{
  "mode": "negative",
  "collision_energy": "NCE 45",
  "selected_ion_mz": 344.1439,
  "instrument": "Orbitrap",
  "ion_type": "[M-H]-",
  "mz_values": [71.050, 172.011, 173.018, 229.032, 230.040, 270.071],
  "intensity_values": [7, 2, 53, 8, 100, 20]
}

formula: C18H23N3O2S
precursor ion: C18H22N3O2S-
fragments: 270.071 C14H12N3OS-, 230.040 C11H8N3OS-, 173.018 C9H5N2S-, 71.050 C4H7O-
groups: ketone; benzene ring; thiazole
smiles: CCCCOCCCN1CC(=O)C(c2nc3ccccc3s2)=C1N
name: (Chimeric precursor selection)
